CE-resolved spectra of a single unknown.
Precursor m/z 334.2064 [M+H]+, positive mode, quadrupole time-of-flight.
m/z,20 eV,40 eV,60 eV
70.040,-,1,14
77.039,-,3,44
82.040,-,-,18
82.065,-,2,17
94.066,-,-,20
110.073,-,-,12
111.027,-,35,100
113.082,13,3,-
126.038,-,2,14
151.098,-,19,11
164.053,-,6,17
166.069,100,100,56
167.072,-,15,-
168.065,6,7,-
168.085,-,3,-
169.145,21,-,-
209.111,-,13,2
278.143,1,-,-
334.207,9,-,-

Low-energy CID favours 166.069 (C9H12NS+), whereas high-energy CID favours 111.027 (C6H7S+).
{"fragments": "209.111 C11H17N2S+, 169.145 C8H17N4+, 166.069 C9H12NS+, 164.053 C9H10NS+, 151.098 C7H11N4+, 126.038 C6H8NS+, 113.082 C4H9N4+, 111.027 C6H7S+", "formula": "C17H27N5S", "smiles": "CCc1nc2c(s1)C(N(C)Cc1ncnn1C(C)(C)C)CCC2", "name": "N-[(1-tert-butyl-1H-1,2,4-triazol-5-yl)methyl]-2-ethyl-N-methyl-4,5,6,7-tetrahydro-1,3-benzothiazol-7-amine"}
